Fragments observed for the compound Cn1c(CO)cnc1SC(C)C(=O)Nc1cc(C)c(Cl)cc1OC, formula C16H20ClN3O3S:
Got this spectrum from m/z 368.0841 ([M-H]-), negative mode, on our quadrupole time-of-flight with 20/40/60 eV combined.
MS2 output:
# MZ	Relative intensity
97.000	0.043
98.007	0.080
113.018	0.040
125.018	0.537
143.029	0.692
182.002	0.047
186.999	0.046
224.048	0.061
256.020	0.028
262.076	0.025
280.086	0.121
336.059	0.040
338.074	0.217
368.084	1.000
CCS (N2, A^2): 194.9
